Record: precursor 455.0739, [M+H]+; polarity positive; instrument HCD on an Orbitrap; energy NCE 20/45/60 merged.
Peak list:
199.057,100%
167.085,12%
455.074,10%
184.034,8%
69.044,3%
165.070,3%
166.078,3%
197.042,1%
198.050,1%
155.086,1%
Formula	C24H20Cl2N2OS
Name	Fenticonazole
Smiles	S(c1ccccc1)c1ccc(COC(Cn2ccnc2)c2ccc(Cl)cc2Cl)cc1
